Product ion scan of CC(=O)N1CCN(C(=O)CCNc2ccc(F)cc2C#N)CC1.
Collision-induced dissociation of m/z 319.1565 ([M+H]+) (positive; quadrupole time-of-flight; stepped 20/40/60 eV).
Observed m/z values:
+++ > 30 %: m/z 87.093 [C4H11N2+] 129.103 [C6H13N2O+] 149.052 [C8H6FN2+] 171.114 [C8H15N2O2+] 183.114 [C9H15N2O2+] 277.147 [C14H18FN4O+] 319.157 [C16H20FN4O2+]
++ 5–30 %: m/z 70.066 [C4H8N+] 86.061 [C4H8NO+] 95.030 [C6H4F+] 112.076 [C6H10NO+] 113.072 [C5H9N2O+] 122.041 [C7H5FN+] 141.103 [C7H13N2O+]
+ ≤ 5 %: m/z 85.077 [C4H9N2+] 191.061 [C10H8FN2O+] 233.073
